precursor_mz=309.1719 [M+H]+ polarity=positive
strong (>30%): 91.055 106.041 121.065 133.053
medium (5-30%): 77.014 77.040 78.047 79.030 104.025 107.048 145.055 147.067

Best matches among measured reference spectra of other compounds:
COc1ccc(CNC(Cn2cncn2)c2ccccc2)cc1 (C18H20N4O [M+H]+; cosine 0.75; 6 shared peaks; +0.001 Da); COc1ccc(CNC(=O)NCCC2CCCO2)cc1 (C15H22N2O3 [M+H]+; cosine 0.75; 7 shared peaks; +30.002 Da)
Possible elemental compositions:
C18H20N4O (+3.0 ppm), C14H25FO6 (+3.6 ppm), C12H22F2N4O3 (-4.5 ppm), C15H30ClO2P (-8.3 ppm); 23 CHNOPSFCl formulas within 10 ppm
Q: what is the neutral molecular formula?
C18H20N4O
Are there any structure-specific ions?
121.065 = methoxybenzyl; 91.055 = benzyl/tropylium; 77.040 = phenyl
Best-matching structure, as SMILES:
COc1ccc(CC2CCN(c3cnc(C#N)cn3)CC2)cc1
Instrument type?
Bruker timsTOF Pro 2
Which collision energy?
60 eV
CCS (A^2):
174.1
